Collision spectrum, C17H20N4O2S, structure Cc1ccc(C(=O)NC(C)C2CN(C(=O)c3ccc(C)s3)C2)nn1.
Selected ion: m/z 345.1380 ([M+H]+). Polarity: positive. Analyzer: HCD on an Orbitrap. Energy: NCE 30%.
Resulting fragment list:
Product m/z	Abundance	Ion
125.0055	100	C6H5OS+
138.0663	20	C6H8N3O+
139.0503	7
150.0663	25	C7H8N3O+
164.0820	7	C8H10N3O+
186.1028	2	C11H12N3+
192.1134	12	C10H14N3O+
203.1294	4	C11H15N4+
204.1135	18	C11H14N3O+
208.0793	5	C11H14NOS+
222.1241	3
247.1193	3	C12H15N4O2+
